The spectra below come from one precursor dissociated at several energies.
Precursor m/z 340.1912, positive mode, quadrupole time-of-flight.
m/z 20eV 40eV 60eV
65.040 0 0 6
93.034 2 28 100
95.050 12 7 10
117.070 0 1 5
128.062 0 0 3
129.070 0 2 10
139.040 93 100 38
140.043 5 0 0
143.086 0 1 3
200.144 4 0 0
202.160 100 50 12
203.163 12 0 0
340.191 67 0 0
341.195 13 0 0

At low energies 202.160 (C14H20N+) dominates the spectrum; 93.034 (C6H5O+) does so at high energies.
1. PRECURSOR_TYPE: [M+H]+
2. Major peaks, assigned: 202.160 C14H20N+; 139.040 C7H7O3+; 129.070 C10H9+; 95.050 C6H7O+; 93.034 C6H5O+
3. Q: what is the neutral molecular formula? C21H25NO3
4. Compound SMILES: c12ccccc1CC1(CC2)CCN(C(C)c2ccc(C(=O)O)o2)CC1
